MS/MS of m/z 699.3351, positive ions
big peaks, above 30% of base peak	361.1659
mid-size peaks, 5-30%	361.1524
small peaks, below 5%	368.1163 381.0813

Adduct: [2M+Na]+
Formula: C19H22N4O2
Instrument: Bruker timsTOF Pro 2
Collision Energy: 20 eV
Ccs: 248.1
